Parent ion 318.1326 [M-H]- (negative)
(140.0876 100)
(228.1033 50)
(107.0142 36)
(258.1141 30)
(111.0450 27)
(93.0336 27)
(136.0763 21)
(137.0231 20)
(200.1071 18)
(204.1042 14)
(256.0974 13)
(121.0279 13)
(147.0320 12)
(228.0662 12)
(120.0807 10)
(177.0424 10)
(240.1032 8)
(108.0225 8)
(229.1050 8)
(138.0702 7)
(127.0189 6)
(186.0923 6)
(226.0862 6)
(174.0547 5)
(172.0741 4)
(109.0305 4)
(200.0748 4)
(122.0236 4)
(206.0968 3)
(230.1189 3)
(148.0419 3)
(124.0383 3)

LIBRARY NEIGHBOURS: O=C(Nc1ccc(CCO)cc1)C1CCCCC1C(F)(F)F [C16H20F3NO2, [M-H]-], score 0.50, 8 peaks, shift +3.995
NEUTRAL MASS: 319.1395
CANDIDATE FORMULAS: C15H20F3NO3 (+1.1 ppm), C12H25Cl2F2N3 (+1.6 ppm), C18H22FNOS (-2.3 ppm); 37 CHNOPSFCl formulas within 10 ppm
FORMULA: C15H20F3NO3
FRAGMENTS: 258.1141 C15H16NO3-; 140.0876 C8H11FN-; 111.0450 C6H7O2-; 107.0142 C6H3O2-; 93.0336 C6H5O-
SMILES: c1(CO)cc(C)c(C(=O)NC2CCCCC2CC(F)(F)F)o1
INSTRUMENT: Bruker timsTOF Pro 2
COLLISION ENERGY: 40 eV
CCS: 174.3
